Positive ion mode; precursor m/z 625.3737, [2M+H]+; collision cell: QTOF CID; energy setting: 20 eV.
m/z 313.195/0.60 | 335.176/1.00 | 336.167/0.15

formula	C19H24N2O2
